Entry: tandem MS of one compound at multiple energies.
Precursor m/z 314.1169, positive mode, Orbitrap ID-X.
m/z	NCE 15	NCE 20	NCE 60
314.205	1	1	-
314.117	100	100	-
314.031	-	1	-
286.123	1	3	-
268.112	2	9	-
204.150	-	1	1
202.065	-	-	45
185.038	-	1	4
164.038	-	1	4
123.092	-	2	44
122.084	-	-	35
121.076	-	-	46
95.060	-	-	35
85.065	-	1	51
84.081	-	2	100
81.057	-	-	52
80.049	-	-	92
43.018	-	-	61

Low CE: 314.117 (C13H20N3O4S+) most intense. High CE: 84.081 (C5H10N+) most intense.
1. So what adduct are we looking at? [M+H]+
2. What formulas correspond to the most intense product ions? 202.065 C7H12N3O2S+; 123.092 C7H11N2+; 122.084 C7H10N2+; 121.076 C7H9N2+; 95.060 C5H7N2+; 85.065 C5H9O+; 84.081 C5H10N+; 81.057 C5H7N+
3. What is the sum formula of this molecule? C13H19N3O4S
4. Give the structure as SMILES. Cn1nc(C2CC2)cc1S(=O)(=O)N1CCCC1(C)C(=O)O
